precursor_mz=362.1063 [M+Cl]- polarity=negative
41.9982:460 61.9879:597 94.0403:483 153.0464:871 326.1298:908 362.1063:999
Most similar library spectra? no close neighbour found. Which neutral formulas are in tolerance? C10H22FN5O4S (-2.3 ppm), C12H23ClFN3O4 (+2.4 ppm), C18H18FN3O2 (-4.3 ppm); 22 CHNOPSFCl formulas within 5 ppm. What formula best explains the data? C18H18FN3O2. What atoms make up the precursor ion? C18H18ClFN3O2-. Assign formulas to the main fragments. 326.1298 C18H17FN3O2-, 41.9982 CNO-. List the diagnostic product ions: 41.9982 = cyanate. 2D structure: NC(=O)c1cc(NC(=O)NC2(Cc3ccccc3)CC2)ccc1F. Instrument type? Orbitrap ID-X. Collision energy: merged NCE 15/20/60.
